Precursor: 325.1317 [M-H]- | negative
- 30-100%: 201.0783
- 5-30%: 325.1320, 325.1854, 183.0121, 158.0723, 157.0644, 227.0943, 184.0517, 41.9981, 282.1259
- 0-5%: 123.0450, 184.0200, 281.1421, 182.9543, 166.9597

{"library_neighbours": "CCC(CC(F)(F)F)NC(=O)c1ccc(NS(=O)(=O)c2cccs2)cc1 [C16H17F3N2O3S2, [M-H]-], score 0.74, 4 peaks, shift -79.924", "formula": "C17H18N4O3", "fragments": "282.1259 C16H16N3O2-; 227.0943 C12H11N4O-; 201.0783 C10H9N4O-; 184.0517 C10H6N3O-; 158.0723 C9H8N3-; 157.0644 C9H7N3-; 123.0450 C7H7O2-; 41.9981 CNO-", "diagnostic_ions": "41.9981 = cyanate", "smiles": "NC(=O)c1ccn(-c2ccc(NC(=O)C3CC4CCC3O4)cc2)n1", "instrument": "Orbitrap ID-X", "collision_energy": "NCE 45"}
